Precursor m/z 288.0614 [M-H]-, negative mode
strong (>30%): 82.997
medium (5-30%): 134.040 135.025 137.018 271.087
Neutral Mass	289.0685
Candidate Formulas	C6H14ClF2N7S (-0.4 ppm), C14H12FN3OS (+0.6 ppm), C13H14ClF2NO2 (+1.9 ppm), C8H15Cl2F2N5 (+4.9 ppm), C7H17Cl2N5O3 (-7.5 ppm); 43 CHNOPSFCl formulas within 10 ppm
Formula	C14H12FN3OS
Fragments	82.997 C4H3S-
Groups	benzene ring, thiophene, aryl fluoride
Smiles	Fc1ccc(Cc2nnc(NCc3ccsc3)o2)cc1
Instrument	Bruker timsTOF Pro 2
Collision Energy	60 eV
Ccs	172.1
